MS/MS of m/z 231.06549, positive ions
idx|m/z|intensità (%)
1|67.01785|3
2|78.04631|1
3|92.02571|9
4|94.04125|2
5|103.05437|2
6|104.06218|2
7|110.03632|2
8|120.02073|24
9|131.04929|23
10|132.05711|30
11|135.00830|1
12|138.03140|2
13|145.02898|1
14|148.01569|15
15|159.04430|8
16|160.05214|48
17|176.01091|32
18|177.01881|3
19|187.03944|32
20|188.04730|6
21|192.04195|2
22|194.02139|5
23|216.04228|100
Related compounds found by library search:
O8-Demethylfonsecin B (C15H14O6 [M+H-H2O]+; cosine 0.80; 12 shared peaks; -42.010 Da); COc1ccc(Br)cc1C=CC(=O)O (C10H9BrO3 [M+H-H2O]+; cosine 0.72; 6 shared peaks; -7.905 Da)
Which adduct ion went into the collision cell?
[M+H]+
Which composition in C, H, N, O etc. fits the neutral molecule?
C13H10O4
Which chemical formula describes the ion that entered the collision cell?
C13H11O4+
Q: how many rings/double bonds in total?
9
Propose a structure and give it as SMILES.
c12cc3oc(C)cc(=O)c3c(OC)c1cco2
Name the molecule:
Visnagin
Organism(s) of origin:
Ammi visnaga, Pimpinella wallichiana, Pimpinella monoica
Instrument:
Orbitrap ID-X
Which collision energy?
NCE 60
